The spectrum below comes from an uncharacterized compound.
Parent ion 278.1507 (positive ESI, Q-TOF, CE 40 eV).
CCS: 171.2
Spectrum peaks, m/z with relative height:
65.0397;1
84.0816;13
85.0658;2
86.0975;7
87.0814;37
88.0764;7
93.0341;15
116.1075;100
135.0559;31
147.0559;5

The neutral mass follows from [M+H]+ as 278.1507 - 1.0073 = 277.1434 Da.
12 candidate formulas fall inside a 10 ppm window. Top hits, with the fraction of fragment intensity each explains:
C14H19N3O3 +2.8 ppm, 100%
C12H24NO4P -3.1 ppm, 93%
C13H24ClNO3 -3.8 ppm, 92%
C12H16FN7 -6.1 ppm, 99%
C8H20N7O2P +6.5 ppm, 84%
Spectrum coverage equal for C14H19N3O3 and C12H16FN7. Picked C14H19N3O3, +2.8 ppm, RDBE 7.
The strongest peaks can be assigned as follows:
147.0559 C8H7N2O+, loss of C6H13NO2
135.0559 C7H7N2O+, loss of C7H13NO2
116.1075 C6H14NO+, loss of C8H6N2O2
93.0341 C6H5O+, loss of C8H15N3O2
88.0764 C4H10NO+, loss of C10H10N2O2
87.0814 C5H11O+, loss of C9H9N3O2
86.0975 C5H12N+, loss of C9H8N2O3
84.0816 C5H10N+, loss of C9H10N2O3
Putative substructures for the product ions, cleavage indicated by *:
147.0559 *c1cccc(-c2noc(*)n2)c1
116.1075 *CNC(CC)COC
93.0341 *c1cccc(O)c1
87.0814 *C(CC)COC
Pretty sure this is CCC(COC)NCc1nc(-c2cccc(O)c2)no1 - formula checks out as C14H19N3O3.
